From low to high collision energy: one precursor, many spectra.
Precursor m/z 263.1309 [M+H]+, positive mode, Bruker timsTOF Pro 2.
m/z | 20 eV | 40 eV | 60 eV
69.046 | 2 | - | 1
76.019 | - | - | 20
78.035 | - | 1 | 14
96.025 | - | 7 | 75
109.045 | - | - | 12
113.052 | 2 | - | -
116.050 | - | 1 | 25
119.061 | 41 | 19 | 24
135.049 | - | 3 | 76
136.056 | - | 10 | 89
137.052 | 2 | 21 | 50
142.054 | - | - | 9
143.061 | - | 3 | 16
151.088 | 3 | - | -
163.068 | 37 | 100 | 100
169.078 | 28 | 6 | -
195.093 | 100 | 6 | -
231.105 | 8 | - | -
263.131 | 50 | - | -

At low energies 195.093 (C10H12FN2O+) dominates the spectrum; 163.068 (C9H8FN2+) does so at high energies.
- Note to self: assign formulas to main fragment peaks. 195.093 C10H12FN2O+, 169.078 C8H10FN2O+, 163.068 C9H8FN2+, 143.061 C9H7N2+, 137.052 C7H6FN2+, 136.056 C8H7FN+, 135.049 C8H6FN+, 96.025 C5H3FN+
- Give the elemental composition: C13H15FN4O
- Report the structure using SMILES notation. COC1CC(c2ncc[nH]2)N(c2ncccc2F)C1
